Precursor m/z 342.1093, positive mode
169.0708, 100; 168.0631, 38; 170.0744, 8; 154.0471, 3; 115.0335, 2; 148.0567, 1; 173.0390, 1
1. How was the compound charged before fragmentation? [M+H]+
2. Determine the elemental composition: C15H17F2N3O2S
3. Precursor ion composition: C15H18F2N3O2S+
4. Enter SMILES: CCn1cc(S(=O)(=O)N2CCCc3cc(F)cc(F)c32)nc1C
5. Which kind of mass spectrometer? Bruker timsTOF Pro 2
6. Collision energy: 40 eV
